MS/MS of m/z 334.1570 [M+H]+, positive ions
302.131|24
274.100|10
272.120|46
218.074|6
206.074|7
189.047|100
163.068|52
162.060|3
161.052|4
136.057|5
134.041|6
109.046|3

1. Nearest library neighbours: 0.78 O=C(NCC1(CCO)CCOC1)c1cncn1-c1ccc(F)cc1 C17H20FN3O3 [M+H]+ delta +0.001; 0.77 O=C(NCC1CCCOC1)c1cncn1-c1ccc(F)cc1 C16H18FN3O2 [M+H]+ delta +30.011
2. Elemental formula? C17H20FN3O3
3. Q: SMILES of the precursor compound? COC1(CNC(=O)c2cncn2-c2ccc(F)cc2)CCOCC1
4. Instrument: Bruker timsTOF Pro 2
5. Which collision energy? 40 eV
6. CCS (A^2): 180.6
